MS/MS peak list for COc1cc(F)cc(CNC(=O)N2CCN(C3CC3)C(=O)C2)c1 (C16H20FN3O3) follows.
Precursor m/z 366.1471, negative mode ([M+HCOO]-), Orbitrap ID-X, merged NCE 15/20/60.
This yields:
moz: [44.998, 139.087, 180.046, 320.142]
rel: [100, 8, 2, 31]
